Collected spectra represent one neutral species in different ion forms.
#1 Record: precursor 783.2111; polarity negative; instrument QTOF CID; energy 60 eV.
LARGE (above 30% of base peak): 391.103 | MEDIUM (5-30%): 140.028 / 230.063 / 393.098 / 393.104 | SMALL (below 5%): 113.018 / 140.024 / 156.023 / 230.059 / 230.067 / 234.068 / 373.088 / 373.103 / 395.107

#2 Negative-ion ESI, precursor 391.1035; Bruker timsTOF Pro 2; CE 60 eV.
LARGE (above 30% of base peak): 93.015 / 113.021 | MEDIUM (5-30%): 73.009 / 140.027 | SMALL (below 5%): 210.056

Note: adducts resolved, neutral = 392.1092 from 783.2111 as [2M-H]-; 392.1108 from 391.1035 as [M-H]-.
{"formula": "C20H19ClF2N2O2", "fragments": "from the [2M-H]- precursor, 391.103 C20H18ClF2N2O2-; 230.063 C13H9FNO2-", "smiles": "Cc1c(Cl)cccc1NC(=O)C1CCN(C(=O)c2ccc(F)cc2F)CC1"}
